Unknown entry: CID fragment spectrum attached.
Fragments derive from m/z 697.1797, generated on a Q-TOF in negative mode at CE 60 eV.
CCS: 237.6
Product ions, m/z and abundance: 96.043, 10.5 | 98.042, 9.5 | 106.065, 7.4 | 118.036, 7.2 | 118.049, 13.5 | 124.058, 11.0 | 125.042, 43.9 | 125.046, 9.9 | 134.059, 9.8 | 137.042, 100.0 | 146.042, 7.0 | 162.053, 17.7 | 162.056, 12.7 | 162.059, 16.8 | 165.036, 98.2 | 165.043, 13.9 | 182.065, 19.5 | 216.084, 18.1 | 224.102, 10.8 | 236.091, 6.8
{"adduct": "[2M-H]-", "formula": "C15H15F4NO4", "smiles": "Cc1ccc(F)c(OCC(=O)N2CCC(C(=O)O)(C(F)(F)F)C2)c1", "name": "1-[2-(2-fluoro-5-methylphenoxy)acetyl]-3-(trifluoromethyl)pyrrolidine-3-carboxylic acid"}
